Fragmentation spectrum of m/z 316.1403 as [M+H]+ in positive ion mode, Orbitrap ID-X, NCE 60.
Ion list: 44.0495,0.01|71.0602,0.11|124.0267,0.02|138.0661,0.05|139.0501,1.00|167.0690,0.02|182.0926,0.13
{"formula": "C15H17N5O3", "smiles": "COc1nn(C)cc1C(=O)NCCn1cc(-c2ccco2)cn1"}
